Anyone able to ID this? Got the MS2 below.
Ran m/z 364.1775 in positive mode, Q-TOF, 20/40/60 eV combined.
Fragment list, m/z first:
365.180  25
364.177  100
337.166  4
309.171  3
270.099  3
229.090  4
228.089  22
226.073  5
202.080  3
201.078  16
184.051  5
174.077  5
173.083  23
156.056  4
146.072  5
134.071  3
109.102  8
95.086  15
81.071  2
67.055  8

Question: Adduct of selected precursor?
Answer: [M+H]+
Question: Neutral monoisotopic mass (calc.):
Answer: 363.1695
Question: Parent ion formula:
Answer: C20H22N5O2+
Question: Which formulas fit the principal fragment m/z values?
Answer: 228.089 C11H10N5O+, 226.073 C11H8N5O+, 109.102 C8H13+, 95.086 C7H11+, 67.055 C5H7+
Question: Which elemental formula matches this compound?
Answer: C20H21N5O2
Question: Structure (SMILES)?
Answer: O=C(CC1CC2CCC1C2)Nc1ccc(-n2ncc3c(=O)[nH]cnc32)cc1
